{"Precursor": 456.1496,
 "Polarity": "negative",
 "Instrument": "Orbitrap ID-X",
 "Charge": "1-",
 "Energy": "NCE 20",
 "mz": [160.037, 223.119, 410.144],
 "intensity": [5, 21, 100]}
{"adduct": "[M+HCOO]-", "candidate_formulas": "C18H20F3N5O3 (-1.0 ppm), C15H29N3O6S2 (+3.9 ppm), C21H28ClFNO2P (-4.0 ppm), C22H28Cl2FNO (-4.4 ppm); 73 CHNOPSFCl formulas within 5 ppm", "formula": "C18H20F3N5O3", "precursor_ion": "C19H21F3N5O5-", "fragments": "410.144 C18H19F3N5O3-; 223.119 C10H15N4O2-", "groups": "methoxy; urea; benzene ring; piperazine; pyrimidine; trifluoromethyl", "smiles": "C(=O)(Nc1cccc(C(F)(F)F)c1)N1CCN(c2cc(OC)nc(OC)n2)CC1"}
